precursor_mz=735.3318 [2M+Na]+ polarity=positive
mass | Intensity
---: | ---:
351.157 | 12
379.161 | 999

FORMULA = C16H20N8O2
INSTRUMENT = Bruker timsTOF Pro 2
COLLISION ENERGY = 20/40/60 eV combined
CCS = 269.8
